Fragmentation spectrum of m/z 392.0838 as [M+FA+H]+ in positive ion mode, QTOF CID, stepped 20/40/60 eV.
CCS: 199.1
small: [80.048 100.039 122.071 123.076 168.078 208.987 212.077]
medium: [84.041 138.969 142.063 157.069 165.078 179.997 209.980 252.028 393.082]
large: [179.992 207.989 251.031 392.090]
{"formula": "C15H15N5OS2", "precursor_ion": "C16H18N5O3S2+", "fragments": "252.028 C10H10N3OS2+, 251.031 C11H11N2OS2+, 207.989 C9H6NOS2+, 165.078 C7H9N4O+, 122.071 C6H8N3+", "name": "4-methyl-N-{2-[(pyrimidin-2-yl)amino]ethyl}-2-(thiophen-3-yl)-1,3-thiazole-5-carboxamide", "smiles": "Cc1nc(-c2ccsc2)sc1C(=O)NCCNc1ncccn1"}
